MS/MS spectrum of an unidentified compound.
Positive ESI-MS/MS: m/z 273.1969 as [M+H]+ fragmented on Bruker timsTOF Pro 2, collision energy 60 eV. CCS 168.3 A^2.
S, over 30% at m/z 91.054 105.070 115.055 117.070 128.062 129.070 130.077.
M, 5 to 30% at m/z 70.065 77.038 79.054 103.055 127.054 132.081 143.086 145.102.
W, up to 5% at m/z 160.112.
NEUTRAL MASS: 272.1889
PRECURSOR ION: C17H25N2O+
DIAGNOSTIC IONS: 91.054 = benzyl/tropylium; 77.038 = phenyl
FORMULA: C17H24N2O
RDBE: 7
GROUPS: amide, primary amine, benzene ring
SMILES: CCC1c2ccccc2CCN1C(=O)CC1(N)CCC1
NAME: 2-(1-aminocyclobutyl)-1-(1-ethyl-1,2,3,4-tetrahydroisoquinolin-2-yl)ethan-1-one
